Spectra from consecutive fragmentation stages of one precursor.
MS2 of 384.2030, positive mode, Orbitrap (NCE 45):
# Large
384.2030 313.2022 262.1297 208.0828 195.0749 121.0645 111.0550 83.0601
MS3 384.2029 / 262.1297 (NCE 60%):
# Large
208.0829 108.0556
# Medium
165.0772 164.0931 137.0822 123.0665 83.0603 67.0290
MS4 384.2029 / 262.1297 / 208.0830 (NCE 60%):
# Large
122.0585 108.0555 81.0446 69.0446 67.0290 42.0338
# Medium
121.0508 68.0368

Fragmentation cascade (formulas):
C20H26N5O3+, minus C8H10O gives C12H16N5O2+, minus C4H6 gives C8H10N5O2+
Adduct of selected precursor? [M+H]+
Formula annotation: C20H25N5O3
Structure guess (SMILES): COc1ccccc1CC1CCN(c2nc3c(c(=O)[nH]c(=O)n3C)n2C)CC1
